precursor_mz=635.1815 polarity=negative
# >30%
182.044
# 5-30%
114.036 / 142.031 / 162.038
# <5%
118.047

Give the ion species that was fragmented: [2M-H]-. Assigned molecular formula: C12H13F3N4O3. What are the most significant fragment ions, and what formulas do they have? 182.044 C6H7F3NO2-, 142.031 C6H5FNO2-, 118.047 C5H6F2N-. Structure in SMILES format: OC(=O)C1CN(C(=O)Nc2ccnc(C)n2)CC1C(F)(F)F. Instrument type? Bruker timsTOF Pro 2. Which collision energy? 60 eV. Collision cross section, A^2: 228.0.
